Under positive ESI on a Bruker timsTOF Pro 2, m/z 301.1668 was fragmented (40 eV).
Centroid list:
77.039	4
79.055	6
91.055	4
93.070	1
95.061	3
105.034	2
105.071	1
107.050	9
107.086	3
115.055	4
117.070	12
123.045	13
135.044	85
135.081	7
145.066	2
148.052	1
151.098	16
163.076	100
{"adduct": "[M+H]+", "candidate_formulas": "C8H22ClFN8O (+2.0 ppm), C16H20N4O2 (+3.0 ppm), C10H22F2N4O4 (-4.6 ppm), C11H20F4N4O (+7.3 ppm); 25 CHNOPSFCl formulas within 10 ppm", "formula": "C16H20N4O2", "diagnostic_ions": "107.050 = hydroxybenzyl; 91.055 = benzyl/tropylium; 77.039 = phenyl", "rdbe": "9", "smiles": "CN(C)c1cc(NCc2ccc3c(c2)OCCCO3)ncn1", "name": "N6-[(3,4-dihydro-2H-1,5-benzodioxepin-7-yl)methyl]-N4,N4-dimethylpyrimidine-4,6-diamine"}
